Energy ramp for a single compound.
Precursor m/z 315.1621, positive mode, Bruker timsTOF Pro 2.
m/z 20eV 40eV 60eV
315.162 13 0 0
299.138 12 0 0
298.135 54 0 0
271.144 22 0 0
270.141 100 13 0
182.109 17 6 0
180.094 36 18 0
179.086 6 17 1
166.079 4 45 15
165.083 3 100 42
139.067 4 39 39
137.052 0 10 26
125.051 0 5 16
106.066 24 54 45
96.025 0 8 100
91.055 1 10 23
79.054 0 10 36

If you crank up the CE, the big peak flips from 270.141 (C16H17FN3+) to 96.025 (C5H3FN+).
adduct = [M+H]+
fragments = 298.135 C17H17FN3O+; 270.141 C16H17FN3+; 182.109 C9H13FN3+; 180.094 C9H11FN3+; 166.079 C8H9FN3+; 165.083 C9H10FN2+; 139.067 C7H8FN2+; 137.052 C7H6FN2+
formula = C17H19FN4O
smiles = NC(C(=O)N1CCN(c2ccc(F)cn2)CC1)c1ccccc1
